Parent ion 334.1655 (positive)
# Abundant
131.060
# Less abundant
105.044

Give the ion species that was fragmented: [M+H]+. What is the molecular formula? C19H19N5O. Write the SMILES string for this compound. c1ccc2oc(N3CCN(Cc4cn5ccccc5n4)CC3)nc2c1. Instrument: Orbitrap ID-X. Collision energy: NCE 60.
